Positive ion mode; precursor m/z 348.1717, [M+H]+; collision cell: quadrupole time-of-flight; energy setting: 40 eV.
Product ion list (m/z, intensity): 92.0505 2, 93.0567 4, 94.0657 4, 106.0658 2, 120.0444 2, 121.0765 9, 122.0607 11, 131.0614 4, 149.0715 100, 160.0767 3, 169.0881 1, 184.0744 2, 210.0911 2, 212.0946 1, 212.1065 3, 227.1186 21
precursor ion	C21H22N3O2+
fragments	227.1186 C14H15N2O+; 149.0715 C8H9N2O+; 122.0607 C7H8NO+; 121.0765 C7H9N2+; 94.0657 C6H8N+
formula	C21H21N3O2
rdbe	13
groups	amide; methoxy; benzene ring; pyridine; indole
smiles	C1CC(c2c[nH]c3ccc(OC)cc23)=CCN1C(=O)c1ccc(C)nc1
name	5-methoxy-3-[1-(6-methylpyridine-3-carbonyl)-1,2,3,6-tetrahydropyridin-4-yl]-1H-indole
